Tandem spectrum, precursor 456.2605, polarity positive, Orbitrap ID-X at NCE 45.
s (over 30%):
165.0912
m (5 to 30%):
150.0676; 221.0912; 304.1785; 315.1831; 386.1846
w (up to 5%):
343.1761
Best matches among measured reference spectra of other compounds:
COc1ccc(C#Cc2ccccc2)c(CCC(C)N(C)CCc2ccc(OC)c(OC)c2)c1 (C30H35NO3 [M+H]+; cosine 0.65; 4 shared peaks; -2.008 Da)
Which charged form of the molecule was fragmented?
[M]+
From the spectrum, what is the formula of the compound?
C24H34N5O4+
Detected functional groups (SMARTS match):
imide; methoxy; urea; guanidine; benzene ring
Annotated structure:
COc1ccc(CC[N+]2=C3N=C4C(C(=O)N(CCC(C)C)C(=O)N4C)N3CCC2)cc1OC
